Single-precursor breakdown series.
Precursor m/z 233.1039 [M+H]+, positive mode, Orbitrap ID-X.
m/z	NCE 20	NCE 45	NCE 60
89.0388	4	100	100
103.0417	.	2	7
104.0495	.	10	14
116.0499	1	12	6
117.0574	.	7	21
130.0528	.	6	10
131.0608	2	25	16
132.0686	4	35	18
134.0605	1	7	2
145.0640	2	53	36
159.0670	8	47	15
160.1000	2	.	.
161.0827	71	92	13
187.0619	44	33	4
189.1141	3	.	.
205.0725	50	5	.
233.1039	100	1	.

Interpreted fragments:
205.0725 C9H9N4O2+, 187.0619 C9H7N4O+, 161.0827 C8H9N4+, 159.0670 C8H7N4+, 131.0608 C8H7N2+, 130.0528 C8H6N2+
Which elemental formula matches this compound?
C11H12N4O2
Top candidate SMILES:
CCOC(=O)NNc1nncc2ccccc12
Name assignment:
todralazine
